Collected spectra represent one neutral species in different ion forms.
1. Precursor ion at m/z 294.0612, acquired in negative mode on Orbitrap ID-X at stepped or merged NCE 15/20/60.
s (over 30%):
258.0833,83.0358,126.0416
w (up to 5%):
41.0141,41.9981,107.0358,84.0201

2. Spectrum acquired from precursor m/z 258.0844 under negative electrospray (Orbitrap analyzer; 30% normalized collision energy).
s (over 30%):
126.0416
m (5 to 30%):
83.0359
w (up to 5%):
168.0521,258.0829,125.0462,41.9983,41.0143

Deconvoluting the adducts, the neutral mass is 259.0918 from 294.0612 as [M+Cl]-; 259.0917 from 258.0844 as [M-H]-.
FORMULA: C8H13N5O5
FRAGMENTS: from the [M-H]- precursor, 126.0416 C3H4N5O-; 83.0359 C2H3N4-
SMILES: Nc1nc(N)n(C2OC(CO)C(O)C2O)c(=O)n1
NAME: 6-Amino-5-azacytidine
